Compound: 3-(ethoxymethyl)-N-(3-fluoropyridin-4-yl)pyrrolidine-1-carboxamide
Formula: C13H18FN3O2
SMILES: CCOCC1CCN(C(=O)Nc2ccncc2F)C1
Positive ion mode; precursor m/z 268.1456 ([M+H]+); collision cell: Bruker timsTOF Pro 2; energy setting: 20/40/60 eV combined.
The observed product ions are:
84.0811	11
112.0763	6
114.0355	7
128.0711	5
130.1234	59
139.0312	100
156.1027	13
268.1462	45
